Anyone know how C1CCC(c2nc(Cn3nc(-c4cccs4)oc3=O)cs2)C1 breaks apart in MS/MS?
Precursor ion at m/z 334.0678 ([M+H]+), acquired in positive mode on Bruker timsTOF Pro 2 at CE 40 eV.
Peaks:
86.0060 14 C3H4NS+
96.0809 11
151.0329 11
152.0448 8
166.0694 32 C9H12NS+
181.0802 100
261.0521 9
Ion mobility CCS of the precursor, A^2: 177.5
